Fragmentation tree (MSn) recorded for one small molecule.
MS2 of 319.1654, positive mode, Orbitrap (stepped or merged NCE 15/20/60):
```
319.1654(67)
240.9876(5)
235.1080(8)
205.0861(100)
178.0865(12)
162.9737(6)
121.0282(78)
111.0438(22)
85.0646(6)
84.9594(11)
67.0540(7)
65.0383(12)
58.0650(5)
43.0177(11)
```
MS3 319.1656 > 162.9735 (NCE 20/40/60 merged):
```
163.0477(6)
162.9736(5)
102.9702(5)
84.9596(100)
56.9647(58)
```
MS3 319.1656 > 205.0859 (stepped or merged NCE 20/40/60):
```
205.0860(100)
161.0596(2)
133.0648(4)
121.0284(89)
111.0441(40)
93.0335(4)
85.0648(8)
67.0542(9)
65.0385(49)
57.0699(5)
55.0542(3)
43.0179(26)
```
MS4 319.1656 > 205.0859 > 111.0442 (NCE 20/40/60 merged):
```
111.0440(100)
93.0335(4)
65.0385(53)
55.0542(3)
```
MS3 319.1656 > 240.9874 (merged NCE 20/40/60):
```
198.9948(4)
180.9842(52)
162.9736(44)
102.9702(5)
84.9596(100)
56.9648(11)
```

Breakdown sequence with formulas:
C17H23N2O4+ -(C5H10N2O)-> C12H13O3+
Adduct: [M+H]+
Formula: C17H22N2O4
Smiles: CN1CCN(C(=O)c2cccc(OCC3CCCO3)c2)CC1=O
